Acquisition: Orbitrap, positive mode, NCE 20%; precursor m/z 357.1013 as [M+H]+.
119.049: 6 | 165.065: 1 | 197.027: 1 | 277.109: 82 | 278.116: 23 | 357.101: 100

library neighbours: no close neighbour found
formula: C17H16N4O3S
fragments: 278.116 C16H14N4O+, 277.109 C16H13N4O+, 119.049 C8H7O+
smiles: CS(=O)(=O)Cc1ccc(C(=O)Nc2cccc(-c3ncn[nH]3)c2)cc1
